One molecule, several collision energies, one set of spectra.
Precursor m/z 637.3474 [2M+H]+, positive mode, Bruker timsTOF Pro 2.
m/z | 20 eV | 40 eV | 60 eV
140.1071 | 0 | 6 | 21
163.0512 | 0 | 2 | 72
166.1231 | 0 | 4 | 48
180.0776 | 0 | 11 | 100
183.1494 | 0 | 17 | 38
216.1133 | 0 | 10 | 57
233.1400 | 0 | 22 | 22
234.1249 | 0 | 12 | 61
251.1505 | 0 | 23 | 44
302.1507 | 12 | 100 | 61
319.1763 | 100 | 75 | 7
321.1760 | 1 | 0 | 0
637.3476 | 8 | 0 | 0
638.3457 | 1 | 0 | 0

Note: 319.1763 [C16H23N4O3+] is the top peak at low CE, replaced by 180.0776 [C8H10N3O2+] once the energy is high.
Question: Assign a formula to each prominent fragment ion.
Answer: 319.1763 C16H23N4O3+, 302.1507 C16H20N3O3+, 251.1505 C12H19N4O2+, 234.1249 C12H16N3O2+, 233.1400 C12H17N4O+, 216.1133 C12H14N3O+, 183.1494 C10H19N2O+, 180.0776 C8H10N3O2+
Question: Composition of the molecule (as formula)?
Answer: C16H22N4O3
Question: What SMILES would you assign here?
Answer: CC1(C)CN(C(=O)C2CC2)CCN1C(=O)c1cc(C(N)=O)c[nH]1
Question: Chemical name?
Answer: 5-(4-cyclopropanecarbonyl-2,2-dimethylpiperazine-1-carbonyl)-1H-pyrrole-3-carboxamide
